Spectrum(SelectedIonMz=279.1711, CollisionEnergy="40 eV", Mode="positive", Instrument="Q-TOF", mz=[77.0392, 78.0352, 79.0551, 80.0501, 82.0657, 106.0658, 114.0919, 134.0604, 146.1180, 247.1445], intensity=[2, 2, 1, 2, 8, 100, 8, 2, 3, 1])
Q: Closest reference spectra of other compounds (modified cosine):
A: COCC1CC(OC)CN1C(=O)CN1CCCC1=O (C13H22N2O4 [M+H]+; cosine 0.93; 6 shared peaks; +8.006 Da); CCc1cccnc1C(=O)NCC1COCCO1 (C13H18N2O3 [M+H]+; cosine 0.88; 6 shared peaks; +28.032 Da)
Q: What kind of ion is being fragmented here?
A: [M+H]+
Q: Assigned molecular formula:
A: C15H22N2O3
Q: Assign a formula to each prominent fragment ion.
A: 114.0919 C6H12NO+, 106.0658 C7H8N+, 82.0657 C5H8N+
Q: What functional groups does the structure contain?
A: amide, methoxy, pyridine, pyrrolidine
Q: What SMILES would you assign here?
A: COCC1CC(OC)CN1C(=O)CCc1ccncc1
Q: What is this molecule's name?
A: 1-[(2S,4R)-4-methoxy-2-(methoxymethyl)pyrrolidin-1-yl]-3-(pyridin-4-yl)propan-1-one
